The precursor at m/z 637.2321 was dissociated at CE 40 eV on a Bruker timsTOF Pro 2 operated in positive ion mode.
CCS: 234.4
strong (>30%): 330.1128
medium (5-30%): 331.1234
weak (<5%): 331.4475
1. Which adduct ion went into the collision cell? [2M+Na]+
2. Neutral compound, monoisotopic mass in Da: 307.1220
3. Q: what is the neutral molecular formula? C16H18FNO4
